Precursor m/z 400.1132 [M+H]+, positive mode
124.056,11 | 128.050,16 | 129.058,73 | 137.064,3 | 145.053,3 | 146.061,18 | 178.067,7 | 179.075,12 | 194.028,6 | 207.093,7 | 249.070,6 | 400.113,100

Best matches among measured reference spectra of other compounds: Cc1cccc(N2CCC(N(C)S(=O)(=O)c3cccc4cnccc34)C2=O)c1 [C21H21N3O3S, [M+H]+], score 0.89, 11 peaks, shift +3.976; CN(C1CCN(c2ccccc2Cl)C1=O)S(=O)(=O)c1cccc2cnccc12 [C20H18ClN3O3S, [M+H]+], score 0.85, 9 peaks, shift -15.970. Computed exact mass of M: 399.1053. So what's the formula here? C20H18FN3O3S. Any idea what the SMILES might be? CN(C1CCN(c2ccccc2F)C1=O)S(=O)(=O)c1cccc2cnccc12. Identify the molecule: N-[1-(2-fluorophenyl)-2-oxopyrrolidin-3-yl]-N-methylisoquinoline-5-sulfonamide. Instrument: Bruker timsTOF Pro 2. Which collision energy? 20/40/60 eV combined. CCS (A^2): 190.6.
